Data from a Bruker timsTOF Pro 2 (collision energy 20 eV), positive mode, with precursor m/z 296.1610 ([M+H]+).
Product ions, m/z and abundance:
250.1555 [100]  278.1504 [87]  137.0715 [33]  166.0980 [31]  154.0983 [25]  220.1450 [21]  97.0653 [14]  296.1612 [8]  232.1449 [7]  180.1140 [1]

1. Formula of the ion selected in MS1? C14H22N3O4+
2. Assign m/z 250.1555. C13H20N3O2+
3. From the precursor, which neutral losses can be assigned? H2O (water) to 278.1504; CH2O2 (formic acid (or H2O + CO)) to 250.1555
4. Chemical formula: C14H21N3O4
5. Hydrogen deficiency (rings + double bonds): 6
6. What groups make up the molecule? carboxylic acid, amide, pyrazole
7. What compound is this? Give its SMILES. CC(C)c1cc(C(=O)NCC2(C(=O)O)CCOCC2)n[nH]1
8. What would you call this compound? 4-({[5-(propan-2-yl)-1H-pyrazol-3-yl]formamido}methyl)oxane-4-carboxylic acid
